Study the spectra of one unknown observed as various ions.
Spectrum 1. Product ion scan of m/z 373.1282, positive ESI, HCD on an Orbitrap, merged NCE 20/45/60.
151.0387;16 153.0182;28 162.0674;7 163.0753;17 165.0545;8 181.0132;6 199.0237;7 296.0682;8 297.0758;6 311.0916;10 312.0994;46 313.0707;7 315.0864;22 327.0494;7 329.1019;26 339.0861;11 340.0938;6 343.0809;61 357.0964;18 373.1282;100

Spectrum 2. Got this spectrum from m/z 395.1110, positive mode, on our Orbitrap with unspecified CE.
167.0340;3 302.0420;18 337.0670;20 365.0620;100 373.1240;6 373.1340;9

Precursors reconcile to 372.1209 from 373.1282 as [M+H]+, 372.1218 from 395.1110 as [M+Na]+.
1. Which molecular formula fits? C20H20O7
2. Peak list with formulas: from the [M+Na]+ precursor, 365.0620 C18H14NaO7+, 337.0670 C17H14NaO6+
3. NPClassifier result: Shikimates and Phenylpropanoids / Flavonoids / Flavones
4. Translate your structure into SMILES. COc1ccc(-c2cc(=O)c3c(OC)c(OC)c(OC)cc3o2)cc1OC
5. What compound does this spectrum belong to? Sinensetin
6. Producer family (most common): Rutaceae
